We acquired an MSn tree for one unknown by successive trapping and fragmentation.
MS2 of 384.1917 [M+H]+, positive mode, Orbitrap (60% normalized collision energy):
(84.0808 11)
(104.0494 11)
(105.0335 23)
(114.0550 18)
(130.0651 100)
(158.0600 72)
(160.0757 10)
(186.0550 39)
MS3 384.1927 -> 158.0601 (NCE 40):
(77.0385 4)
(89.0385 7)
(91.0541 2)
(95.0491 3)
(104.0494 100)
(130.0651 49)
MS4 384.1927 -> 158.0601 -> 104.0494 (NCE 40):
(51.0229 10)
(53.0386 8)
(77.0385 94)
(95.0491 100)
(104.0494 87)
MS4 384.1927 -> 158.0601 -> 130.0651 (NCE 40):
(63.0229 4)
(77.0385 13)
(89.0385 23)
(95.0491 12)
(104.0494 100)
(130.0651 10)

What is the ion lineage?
C21H26N3O4+ -(C11H18N2O3)-> C10H8NO+ -(C3H2O)-> C7H6N+
C21H26N3O4+ -(C11H18N2O3)-> C10H8NO+ -(CO)-> C9H8N+
- Assigned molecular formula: C21H25N3O4
- Compound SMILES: Cc1nc(-c2ccccc2)oc1C(=O)N1CCCCC1C(=O)N1CCOCC1
